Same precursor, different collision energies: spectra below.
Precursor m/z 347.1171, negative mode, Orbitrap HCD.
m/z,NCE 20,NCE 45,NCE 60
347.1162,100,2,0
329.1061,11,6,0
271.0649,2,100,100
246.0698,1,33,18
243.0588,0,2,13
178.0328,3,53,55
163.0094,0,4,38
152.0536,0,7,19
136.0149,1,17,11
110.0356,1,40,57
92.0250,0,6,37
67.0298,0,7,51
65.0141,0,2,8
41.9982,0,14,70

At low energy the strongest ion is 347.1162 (C16H19N4O3S-), but at high energy 271.0649 (C13H11N4OS-) outgrows it.
- What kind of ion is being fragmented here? [M-H]-
- Which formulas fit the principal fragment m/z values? 329.1061 C16H17N4O2S-, 271.0649 C13H11N4OS-, 246.0698 C12H12N3OS-, 178.0328 C9H8NOS-, 152.0536 C8H10NS-, 110.0356 C4H4N3O-, 92.0250 C4H2N3-, 67.0298 C3H3N2-
- Determine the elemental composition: C16H20N4O3S
- Predicted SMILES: CC1(C)Cc2c(sc(NC(=O)c3ccn[nH]3)c2C(N)=O)C(C)(C)O1
